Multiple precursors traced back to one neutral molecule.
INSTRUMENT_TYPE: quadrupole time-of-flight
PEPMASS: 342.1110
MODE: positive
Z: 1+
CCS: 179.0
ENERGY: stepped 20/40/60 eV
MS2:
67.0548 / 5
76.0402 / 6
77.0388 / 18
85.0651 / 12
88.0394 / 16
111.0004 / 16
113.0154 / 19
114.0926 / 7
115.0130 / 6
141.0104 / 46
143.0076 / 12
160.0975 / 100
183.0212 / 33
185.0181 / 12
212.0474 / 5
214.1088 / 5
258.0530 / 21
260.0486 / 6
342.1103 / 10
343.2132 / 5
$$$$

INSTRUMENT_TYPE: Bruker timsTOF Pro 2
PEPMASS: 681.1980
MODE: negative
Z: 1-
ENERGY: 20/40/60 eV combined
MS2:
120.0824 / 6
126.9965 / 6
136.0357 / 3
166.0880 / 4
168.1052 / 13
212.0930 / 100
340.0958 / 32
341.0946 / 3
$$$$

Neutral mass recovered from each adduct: 341.1037 from 342.1110 as [M+H]+; 341.1026 from 681.1980 as [2M-H]-.
1. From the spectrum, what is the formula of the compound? C16H20ClNO5
2. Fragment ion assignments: from the [2M-H]- precursor, 340.0958 C16H19ClNO5-; 212.0930 C10H14NO4-; 168.1052 C9H14NO2-; 126.9965 C6H4ClO-; 120.0824 C8H10N-
3. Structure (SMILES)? O=C(O)CN(C(=O)CCOc1ccccc1Cl)C1CCOCC1
